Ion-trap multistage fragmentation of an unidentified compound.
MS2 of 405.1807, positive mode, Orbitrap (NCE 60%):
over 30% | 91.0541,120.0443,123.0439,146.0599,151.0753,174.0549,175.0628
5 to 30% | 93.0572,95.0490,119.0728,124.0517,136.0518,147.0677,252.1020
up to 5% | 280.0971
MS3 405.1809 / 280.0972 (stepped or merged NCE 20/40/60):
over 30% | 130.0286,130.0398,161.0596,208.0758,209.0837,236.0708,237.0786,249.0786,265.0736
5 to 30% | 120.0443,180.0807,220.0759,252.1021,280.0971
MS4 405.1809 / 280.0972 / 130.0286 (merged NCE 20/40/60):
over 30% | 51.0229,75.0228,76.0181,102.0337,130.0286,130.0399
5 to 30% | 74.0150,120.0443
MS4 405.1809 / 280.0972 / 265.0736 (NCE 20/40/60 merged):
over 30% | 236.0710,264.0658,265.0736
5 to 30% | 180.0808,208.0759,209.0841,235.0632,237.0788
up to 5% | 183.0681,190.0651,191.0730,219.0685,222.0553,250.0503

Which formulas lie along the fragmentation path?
C24H25N2O4+, minus C7H11NO gives C17H14NO3+, minus C9H10O2 gives C8H4NO+
C24H25N2O4+, minus C7H11NO gives C17H14NO3+, minus CH3 gives C16H11NO3+
Which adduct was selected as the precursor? [M+H]+. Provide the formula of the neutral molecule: C24H24N2O4. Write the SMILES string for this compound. COc1ccc(OC(C)C(=O)Nc2ccccc2C(=O)NCc2ccccc2)cc1. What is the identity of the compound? N-benzyl-2-{[2-(4-methoxyphenoxy)propanoyl]amino}benzamide.
